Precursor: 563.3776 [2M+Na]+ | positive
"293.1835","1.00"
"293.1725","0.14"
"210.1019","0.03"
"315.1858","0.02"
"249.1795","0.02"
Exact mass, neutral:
270.1943
Neutral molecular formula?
C14H26N2O3
Which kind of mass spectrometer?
Bruker timsTOF Pro 2
Which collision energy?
stepped 20/40/60 eV
